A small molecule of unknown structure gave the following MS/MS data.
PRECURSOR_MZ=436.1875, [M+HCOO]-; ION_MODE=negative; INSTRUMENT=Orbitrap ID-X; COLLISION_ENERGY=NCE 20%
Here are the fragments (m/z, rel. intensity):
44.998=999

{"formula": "C23H25N3O3", "smiles": "COc1ccc2cc(C(=O)N3CCC(O)(Cc4ccncc4)CC3)c(C)nc2c1"}
